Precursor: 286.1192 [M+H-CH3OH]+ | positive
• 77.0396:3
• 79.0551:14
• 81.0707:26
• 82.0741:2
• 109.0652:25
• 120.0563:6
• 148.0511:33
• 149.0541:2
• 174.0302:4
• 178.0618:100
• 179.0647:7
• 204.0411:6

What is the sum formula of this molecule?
C16H19N3O4
Tentative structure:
COCCn1cc(NC(=O)CCc2ccccc2C(=O)O)cn1
Which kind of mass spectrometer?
Bruker timsTOF Pro 2
CE:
40 eV
Collision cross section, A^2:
171.0
